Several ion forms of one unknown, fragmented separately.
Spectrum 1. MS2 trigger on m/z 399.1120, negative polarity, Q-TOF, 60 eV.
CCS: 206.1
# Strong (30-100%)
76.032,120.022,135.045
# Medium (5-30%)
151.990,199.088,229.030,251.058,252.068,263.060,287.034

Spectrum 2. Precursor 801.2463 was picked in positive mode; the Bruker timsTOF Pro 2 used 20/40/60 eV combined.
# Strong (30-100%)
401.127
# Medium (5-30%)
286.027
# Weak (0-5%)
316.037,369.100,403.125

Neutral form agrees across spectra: 400.1193 from 399.1120 as [M-H]-; 400.1195 from 801.2463 as [2M+H]+.
1. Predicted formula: C21H21ClN2O4
2. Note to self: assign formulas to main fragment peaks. from the [M-H]- precursor, 252.068 C15H10NO3-, 251.058 C12H12ClN2O2-, 199.088 C12H11N2O-, 135.045 C8H7O2-, 76.032 C6H4-
3. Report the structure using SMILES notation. COC(=O)c1cccc(C(=O)Nc2ccc(C(=O)N3CCCCC3)c(Cl)c2)c1
